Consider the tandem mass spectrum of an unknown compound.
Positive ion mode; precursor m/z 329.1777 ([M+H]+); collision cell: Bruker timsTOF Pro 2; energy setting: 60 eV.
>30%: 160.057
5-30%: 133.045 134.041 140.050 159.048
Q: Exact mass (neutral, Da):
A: 328.1699
Q: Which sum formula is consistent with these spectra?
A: C18H21FN4O
Q: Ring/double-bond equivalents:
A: 10
Q: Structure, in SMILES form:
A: O=C1NCCN1C1CCN(Cc2ccc(F)c3cccnc23)CC1
